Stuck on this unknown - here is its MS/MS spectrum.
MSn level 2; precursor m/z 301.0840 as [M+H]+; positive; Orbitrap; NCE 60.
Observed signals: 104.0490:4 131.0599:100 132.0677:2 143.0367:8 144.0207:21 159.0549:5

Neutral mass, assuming [M+H]+: 301.0840 - 1.0073 = 300.0767 Da.
Mass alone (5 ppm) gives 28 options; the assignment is C15H13ClN4O, error -3.5 ppm, RDBE 11.
Going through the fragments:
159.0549 C9H7N2O+, loss of C6H7ClN2
143.0367 C6H8ClN2+, loss of C9H6N2O
131.0599 C8H7N2+, loss of C7H7ClN2O
The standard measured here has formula C15H13ClN4O and structure O=C(Cc1c[nH]c2ncccc12)NCc1cc(Cl)ccn1.
